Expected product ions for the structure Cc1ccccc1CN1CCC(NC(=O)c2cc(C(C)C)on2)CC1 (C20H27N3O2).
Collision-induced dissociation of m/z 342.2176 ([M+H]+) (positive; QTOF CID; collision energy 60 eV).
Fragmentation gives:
105.0703  1.00 C8H9+
77.0391  0.18 C6H5+
103.0550  0.17 C8H7+
79.0548  0.16 C6H7+
CCS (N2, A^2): 188.8
